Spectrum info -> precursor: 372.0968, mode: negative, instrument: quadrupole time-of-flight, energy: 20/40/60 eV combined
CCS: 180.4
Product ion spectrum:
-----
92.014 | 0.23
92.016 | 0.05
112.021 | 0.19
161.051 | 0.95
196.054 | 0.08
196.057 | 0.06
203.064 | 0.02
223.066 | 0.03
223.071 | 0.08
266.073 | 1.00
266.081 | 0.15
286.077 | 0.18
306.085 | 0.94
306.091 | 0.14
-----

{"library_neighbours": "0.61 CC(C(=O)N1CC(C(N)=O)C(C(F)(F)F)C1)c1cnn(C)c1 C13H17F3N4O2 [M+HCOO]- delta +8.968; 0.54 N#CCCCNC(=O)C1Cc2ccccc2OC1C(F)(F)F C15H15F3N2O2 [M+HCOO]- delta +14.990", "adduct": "[M+HCOO]-", "candidate_formulas": "C13H18N3O5P (+0.6 ppm), C11H20F2N3O2PS (+1.2 ppm), C15H13F4N3O (-2.7 ppm), C17H17ClF3N (-4.8 ppm), C13H21ClF2NO2P (+6.0 ppm); 59 CHNOPSFCl formulas within 10 ppm", "formula": "C15H13F4N3O", "rdbe": "9", "smiles": "c12cc(F)ccc1ccc(N1CC(C(N)=O)C(C(F)(F)F)C1)n2"}
